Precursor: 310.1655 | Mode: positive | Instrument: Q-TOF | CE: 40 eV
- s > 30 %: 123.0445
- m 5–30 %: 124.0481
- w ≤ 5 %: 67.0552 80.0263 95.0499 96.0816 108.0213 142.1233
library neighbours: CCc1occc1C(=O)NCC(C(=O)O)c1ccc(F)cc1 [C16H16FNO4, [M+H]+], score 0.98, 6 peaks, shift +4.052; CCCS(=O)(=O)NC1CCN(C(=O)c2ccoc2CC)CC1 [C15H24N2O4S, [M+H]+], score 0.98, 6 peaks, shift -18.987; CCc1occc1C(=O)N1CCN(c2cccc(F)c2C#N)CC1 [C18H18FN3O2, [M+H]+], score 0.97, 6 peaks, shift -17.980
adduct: [M+H]+
candidate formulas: C16H23NO5 (+1.9 ppm), C15H24N3O2P (-7.7 ppm), C11H21F2N5O3 (-9.8 ppm); 20 CHNOPSFCl formulas within 10 ppm
formula: C16H23NO5
name: 3-ethoxy-1-(2-ethylfuran-3-amido)-2,2-dimethylcyclobutane-1-carboxylic acid
smiles: CCOC1CC(NC(=O)c2ccoc2CC)(C(=O)O)C1(C)C
